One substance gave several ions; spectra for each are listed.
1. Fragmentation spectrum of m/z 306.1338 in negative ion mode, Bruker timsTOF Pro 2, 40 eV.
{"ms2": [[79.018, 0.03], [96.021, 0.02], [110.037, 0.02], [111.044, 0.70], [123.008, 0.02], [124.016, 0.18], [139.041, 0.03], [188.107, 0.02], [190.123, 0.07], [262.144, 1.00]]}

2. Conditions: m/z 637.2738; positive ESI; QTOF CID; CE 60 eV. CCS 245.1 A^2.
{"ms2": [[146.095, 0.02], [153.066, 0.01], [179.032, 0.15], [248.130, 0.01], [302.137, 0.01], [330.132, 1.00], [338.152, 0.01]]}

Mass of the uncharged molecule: 307.1411 from 306.1338 as [M-H]-; 307.1423 from 637.2738 as [2M+Na]+.
1. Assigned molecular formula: C16H21NO5
2. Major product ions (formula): from the [M-H]- precursor, 262.144 C15H20NO3-; 190.123 C12H16NO-; 124.016 C6H4O3-; 111.044 C6H7O2-
3. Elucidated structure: COCc1ccc(C(=O)N2C(C(=O)O)CC3CCCCC32)o1
